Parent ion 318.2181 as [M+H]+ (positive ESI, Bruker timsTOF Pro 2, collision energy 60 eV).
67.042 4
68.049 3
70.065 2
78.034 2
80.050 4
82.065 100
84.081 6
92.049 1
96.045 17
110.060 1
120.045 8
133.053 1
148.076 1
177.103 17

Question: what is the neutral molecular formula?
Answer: C18H27N3O2
Question: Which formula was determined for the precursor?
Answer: C18H28N3O2+
Question: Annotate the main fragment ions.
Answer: 177.103 C10H13N2O+, 120.045 C7H6NO+, 96.045 C5H6NO+, 84.081 C5H10N+, 82.065 C5H8N+
Question: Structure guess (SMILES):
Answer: O=C(CN1CCC(Oc2cccnc2)C1)NCC1CCCCC1
Question: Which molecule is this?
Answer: N-(cyclohexylmethyl)-2-[3-(pyridin-3-yloxy)pyrrolidin-1-yl]acetamide
